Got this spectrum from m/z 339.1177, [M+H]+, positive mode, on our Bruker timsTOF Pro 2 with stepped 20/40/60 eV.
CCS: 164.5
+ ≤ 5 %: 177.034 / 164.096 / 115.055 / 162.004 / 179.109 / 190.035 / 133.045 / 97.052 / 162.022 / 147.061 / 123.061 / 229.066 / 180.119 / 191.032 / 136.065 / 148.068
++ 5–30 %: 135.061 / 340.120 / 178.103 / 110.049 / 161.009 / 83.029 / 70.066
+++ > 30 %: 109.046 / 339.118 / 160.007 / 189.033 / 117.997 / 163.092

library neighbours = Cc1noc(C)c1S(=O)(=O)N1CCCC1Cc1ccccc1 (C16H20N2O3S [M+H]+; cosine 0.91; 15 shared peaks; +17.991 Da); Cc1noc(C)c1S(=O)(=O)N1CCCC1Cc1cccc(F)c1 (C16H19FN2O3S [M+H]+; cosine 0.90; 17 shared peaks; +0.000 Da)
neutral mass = 338.1100
formula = C16H19FN2O3S
precursor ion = C16H20FN2O3S+
fragments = 178.103 C11H13FN+; 163.092 C11H12F+; 160.007 C5H6NO3S+; 135.061 C9H8F+; 133.045 C9H6F+; 109.046 C7H6F+; 70.066 C4H8N+
smiles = C1CC(Cc2ccc(F)cc2)N(S(=O)(=O)c2c(C)noc2C)C1
name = 4-({2-[(4-fluorophenyl)methyl]pyrrolidin-1-yl}sulfonyl)-3,5-dimethyl-1,2-oxazole
